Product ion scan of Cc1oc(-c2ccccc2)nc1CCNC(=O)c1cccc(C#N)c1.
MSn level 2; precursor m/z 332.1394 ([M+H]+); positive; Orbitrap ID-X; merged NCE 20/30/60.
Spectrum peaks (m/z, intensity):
+++ (30-100%) | 83.0490 130.0285 [C8H4NO+] 186.0913 [C12H12NO+] 332.1390 [C20H18N3O2+]
++ (5-30%) | 43.0178 [C2H3O+] 55.0540 104.0493 [C7H6N+] 105.0333 [C7H5O+] 120.0442 [C7H6NO+] 130.0395
+ (0-5%) | 229.0973 [C13H13N2O2+]
